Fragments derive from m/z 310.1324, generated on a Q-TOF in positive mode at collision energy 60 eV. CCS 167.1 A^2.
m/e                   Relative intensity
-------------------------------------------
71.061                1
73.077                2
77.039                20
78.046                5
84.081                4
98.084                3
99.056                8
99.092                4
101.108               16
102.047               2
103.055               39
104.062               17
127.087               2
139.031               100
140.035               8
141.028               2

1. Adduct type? [M+H]+
2. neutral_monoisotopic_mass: 309.1244
3. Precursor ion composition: C15H21ClN3O2+
4. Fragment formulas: 139.031 C8H8Cl+, 103.055 C8H7+, 101.108 C5H13N2+, 99.092 C5H11N2+, 99.056 C4H7N2O+, 84.081 C5H10N+, 77.039 C6H5+
5. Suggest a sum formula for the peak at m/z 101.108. C5H13N2+
6. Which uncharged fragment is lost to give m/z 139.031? C7H13N3O2
7. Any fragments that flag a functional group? 77.039 = phenyl
8. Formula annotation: C15H20ClN3O2
9. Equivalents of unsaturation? 7
10. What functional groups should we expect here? amide, urea, benzene ring, aryl chloride
11. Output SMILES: Cc1cccc(CC(=O)N2CCCN(C(N)=O)CC2)c1Cl
